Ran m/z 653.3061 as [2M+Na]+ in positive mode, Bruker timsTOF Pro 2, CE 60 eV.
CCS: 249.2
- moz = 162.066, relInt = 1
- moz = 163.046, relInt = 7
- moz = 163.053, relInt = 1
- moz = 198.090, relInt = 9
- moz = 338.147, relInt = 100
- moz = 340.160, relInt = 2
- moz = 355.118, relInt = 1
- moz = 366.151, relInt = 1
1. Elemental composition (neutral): C17H21N3O3
2. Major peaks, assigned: 338.147 C17H21N3NaO3+
3. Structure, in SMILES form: Cc1cccc(CC(CNC(=O)C(C)n2cccn2)C(=O)O)c1
